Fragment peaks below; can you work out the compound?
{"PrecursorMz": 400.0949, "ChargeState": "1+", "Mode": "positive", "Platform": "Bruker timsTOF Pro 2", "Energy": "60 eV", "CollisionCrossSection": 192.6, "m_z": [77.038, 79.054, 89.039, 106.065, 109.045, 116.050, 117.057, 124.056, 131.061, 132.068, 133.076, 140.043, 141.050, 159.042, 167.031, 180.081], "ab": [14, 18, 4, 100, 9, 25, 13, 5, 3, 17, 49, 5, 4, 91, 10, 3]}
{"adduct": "[M+H]+", "formula": "C17H16F3N3O3S", "smiles": "NS(=O)(=O)N1CCc2ccc(NC(=O)Cc3cccc(C(F)(F)F)c3)cc21", "name": "N-(1-sulfamoyl-2,3-dihydro-1H-indol-6-yl)-2-[3-(trifluoromethyl)phenyl]acetamide"}
